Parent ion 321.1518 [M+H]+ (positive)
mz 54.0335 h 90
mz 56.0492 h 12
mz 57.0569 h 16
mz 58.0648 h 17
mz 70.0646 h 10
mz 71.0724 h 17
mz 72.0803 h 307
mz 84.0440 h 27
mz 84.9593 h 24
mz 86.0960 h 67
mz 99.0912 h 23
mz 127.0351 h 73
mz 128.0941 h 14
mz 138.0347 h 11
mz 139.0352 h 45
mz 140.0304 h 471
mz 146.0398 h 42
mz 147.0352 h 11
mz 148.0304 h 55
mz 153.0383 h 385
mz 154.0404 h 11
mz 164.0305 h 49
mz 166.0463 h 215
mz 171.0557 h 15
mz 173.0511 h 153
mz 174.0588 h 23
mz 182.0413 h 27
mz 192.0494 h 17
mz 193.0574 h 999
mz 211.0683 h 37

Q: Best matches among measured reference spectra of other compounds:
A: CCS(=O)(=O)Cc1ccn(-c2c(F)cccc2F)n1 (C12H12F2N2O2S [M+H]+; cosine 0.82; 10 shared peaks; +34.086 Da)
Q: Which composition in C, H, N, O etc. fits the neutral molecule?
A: C16H18F2N4O
Q: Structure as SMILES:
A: CC1CN(Cc2ccn(-c3c(F)cccc3F)n2)CC(=O)N1C
Q: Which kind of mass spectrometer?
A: Orbitrap ID-X
Q: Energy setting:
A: NCE 60
